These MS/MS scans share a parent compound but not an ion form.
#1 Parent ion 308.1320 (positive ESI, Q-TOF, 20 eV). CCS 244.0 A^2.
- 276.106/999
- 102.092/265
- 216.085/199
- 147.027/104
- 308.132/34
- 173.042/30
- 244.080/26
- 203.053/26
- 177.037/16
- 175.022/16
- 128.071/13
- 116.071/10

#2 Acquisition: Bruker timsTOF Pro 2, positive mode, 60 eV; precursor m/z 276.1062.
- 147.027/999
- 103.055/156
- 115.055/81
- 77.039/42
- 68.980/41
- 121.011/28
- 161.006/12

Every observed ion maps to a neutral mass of 307.1247 from 308.1320 as [M+H]+, 307.1251 from 276.1062 as [M+H-CH3OH]+.
FORMULA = C16H21NO3S
FRAGMENTS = from the [M+H]+ precursor, 276.106 C15H18NO2S+; 216.085 C13H14NS+; 147.027 C9H7S+; 102.092 C5H12NO+
SMILES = CCN(CC(OC)OC)C(=O)Cc1csc2ccccc12
